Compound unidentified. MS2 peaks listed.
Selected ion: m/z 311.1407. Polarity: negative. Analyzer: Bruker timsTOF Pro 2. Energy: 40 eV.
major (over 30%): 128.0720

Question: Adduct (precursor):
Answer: [M-H]-
Question: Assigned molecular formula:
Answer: C18H20N2O3
Question: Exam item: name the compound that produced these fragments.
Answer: (3R)-1-{[(naphthalen-2-yl)methyl]carbamoyl}piperidine-3-carboxylic acid
Question: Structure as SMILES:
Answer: O=C(O)C1CCCN(C(=O)NCc2ccc3ccccc3c2)C1
